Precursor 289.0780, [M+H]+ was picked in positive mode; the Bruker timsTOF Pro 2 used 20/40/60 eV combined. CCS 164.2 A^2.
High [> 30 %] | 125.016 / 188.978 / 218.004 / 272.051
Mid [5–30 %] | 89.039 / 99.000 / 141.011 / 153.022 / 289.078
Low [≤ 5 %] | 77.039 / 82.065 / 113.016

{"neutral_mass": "288.0699", "precursor_ion": "C12H18ClN2O2S+", "fragments": "272.051 C12H15ClNO2S+; 218.004 C8H9ClNO2S+; 125.016 C7H6Cl+", "neutral_losses": "H3N (ammonia) to 272.051", "formula": "C12H17ClN2O2S", "rdbe": "5", "smiles": "Cc1ccc(S(=O)(=O)N2CCC(N)CC2)c(Cl)c1"}
